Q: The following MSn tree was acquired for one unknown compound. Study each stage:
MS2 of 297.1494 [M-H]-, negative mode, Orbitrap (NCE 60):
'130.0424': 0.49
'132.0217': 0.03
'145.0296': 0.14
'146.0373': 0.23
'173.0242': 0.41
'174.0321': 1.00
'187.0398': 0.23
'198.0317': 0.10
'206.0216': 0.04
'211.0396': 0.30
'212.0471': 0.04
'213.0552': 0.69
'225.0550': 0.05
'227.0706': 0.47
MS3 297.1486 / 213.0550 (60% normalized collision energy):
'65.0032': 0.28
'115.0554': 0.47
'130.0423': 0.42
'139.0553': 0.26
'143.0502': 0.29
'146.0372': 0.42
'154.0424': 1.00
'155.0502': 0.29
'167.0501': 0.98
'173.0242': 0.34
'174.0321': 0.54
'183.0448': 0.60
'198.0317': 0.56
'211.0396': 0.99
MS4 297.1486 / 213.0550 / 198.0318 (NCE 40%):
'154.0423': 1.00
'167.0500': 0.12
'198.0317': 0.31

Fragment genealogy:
C19H21O3-, minus C6H12 gives C13H9O3-, minus CH3 gives C12H6O3-
Q: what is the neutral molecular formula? C19H22O3. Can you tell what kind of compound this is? Terpene lactones. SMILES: CC(C)=CCCC(C)=CCc1cc2ccc(=O)oc2cc1O. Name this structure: Ostruthin.
